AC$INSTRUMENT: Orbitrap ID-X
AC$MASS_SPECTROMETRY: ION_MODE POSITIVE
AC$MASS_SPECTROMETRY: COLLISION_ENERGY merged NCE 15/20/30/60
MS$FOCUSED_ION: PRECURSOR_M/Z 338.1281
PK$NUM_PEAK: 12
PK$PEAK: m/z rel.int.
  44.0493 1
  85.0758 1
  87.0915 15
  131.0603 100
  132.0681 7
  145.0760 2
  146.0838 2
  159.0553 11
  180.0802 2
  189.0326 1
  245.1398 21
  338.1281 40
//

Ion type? [M+H]+. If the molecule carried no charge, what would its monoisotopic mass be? 337.1209. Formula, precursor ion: C14H20N5O3S+. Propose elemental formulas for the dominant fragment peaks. 245.1398 C13H17N4O+; 131.0603 C8H7N2+; 87.0915 C4H11N2+. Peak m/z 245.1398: C13H17N4O+. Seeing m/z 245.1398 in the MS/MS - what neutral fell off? CH3NO2S. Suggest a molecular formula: C14H19N5O3S. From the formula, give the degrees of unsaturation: 8. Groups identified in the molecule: amide; sulfonamide; pyridine; piperazine. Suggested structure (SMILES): CNS(=O)(=O)N1CCN(C(=O)Cc2c[nH]c3ncccc23)CC1.
